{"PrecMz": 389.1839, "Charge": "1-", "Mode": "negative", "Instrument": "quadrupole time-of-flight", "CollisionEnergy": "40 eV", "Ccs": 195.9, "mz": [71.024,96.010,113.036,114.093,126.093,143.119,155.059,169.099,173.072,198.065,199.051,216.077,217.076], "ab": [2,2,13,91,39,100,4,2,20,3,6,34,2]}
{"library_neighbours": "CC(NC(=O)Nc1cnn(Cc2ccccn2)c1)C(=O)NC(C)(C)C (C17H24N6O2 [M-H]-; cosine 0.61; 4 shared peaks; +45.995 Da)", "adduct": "[M+HCOO]-", "formula": "C18H24N4O3", "fragments": "143.119 C7H15N2O-; 126.093 C7H12NO-; 114.093 C6H12NO-", "smiles": "CCC(C)NC(=O)CCNC(=O)NCc1cc(-c2ccccc2)no1"}
